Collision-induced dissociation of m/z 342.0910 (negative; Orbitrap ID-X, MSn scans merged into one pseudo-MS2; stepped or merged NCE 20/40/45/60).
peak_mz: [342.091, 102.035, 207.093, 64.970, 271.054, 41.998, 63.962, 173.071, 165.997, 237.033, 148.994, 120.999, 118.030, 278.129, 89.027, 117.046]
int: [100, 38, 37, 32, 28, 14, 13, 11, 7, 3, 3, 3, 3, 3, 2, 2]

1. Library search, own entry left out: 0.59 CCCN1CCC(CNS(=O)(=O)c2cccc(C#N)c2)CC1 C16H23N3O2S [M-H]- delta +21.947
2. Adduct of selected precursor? [M-H]-
3. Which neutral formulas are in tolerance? C9H21N5O5S2 (-0.4 ppm), C12H17F4N3O2S (+1.5 ppm), C17H17N3O3S (-2.3 ppm), C7H18ClF4N7S (+4.0 ppm); 42 CHNOPSFCl formulas within 5 ppm
4. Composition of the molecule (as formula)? C17H17N3O3S
5. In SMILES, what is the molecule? CCc1nnc(-c2cccc(S(=O)(=O)NCc3ccccc3)c2)o1
